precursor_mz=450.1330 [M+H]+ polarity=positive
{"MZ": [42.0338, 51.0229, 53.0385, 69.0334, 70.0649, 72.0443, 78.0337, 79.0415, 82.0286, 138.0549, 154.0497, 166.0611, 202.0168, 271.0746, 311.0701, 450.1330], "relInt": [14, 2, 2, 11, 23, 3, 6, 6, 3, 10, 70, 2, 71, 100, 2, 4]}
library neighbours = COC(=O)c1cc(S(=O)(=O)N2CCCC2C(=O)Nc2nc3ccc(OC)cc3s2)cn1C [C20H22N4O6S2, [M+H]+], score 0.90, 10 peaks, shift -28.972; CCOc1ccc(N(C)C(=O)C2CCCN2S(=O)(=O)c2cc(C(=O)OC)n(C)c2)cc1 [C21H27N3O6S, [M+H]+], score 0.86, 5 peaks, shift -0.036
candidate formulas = C20H23N3O7S (+0.1 ppm), C14H22ClFN9O3P (+0.3 ppm), C13H26ClF2N7O2S2 (+2.5 ppm), C17H21F2N3O9 (+2.5 ppm), C19H18F3N7OS (+2.6 ppm); 126 CHNOPSFCl formulas within 5 ppm
formula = C20H23N3O7S
fragments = 271.0746 C11H15N2O4S+, 202.0168 C7H8NO4S+, 138.0549 C7H8NO2+, 79.0415 C5H5N+, 78.0337 C5H4N+, 70.0649 C4H8N+, 69.0334 C4H5O+, 42.0338 C2H4N+
smiles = COC(=O)c1cc(S(=O)(=O)N2CCCC2C(=O)Nc2ccc3c(c2)OCCO3)cn1C
instrument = Orbitrap ID-X, MSn scans merged into one pseudo-MS2
collision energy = stepped or merged NCE 20/30/40/60
